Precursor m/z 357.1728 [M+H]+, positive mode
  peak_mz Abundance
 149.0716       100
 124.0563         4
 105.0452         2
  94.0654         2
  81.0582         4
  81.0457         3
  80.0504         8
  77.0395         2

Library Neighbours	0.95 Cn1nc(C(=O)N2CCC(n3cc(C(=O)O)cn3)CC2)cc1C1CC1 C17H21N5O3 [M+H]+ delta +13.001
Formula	C19H21FN4O2
Precursor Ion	C19H22FN4O2+
Fragments	124.0563 C7H7FN+
Groups	amide; lactam; benzene ring; pyrazole; aryl fluoride
Smiles	c1ccc(F)c(N2CCC(N(C)C(=O)c3cc(C4CC4)n(C)n3)C2=O)c1
Instrument	Bruker timsTOF Pro 2
Collision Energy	60 eV
Ccs	185.3
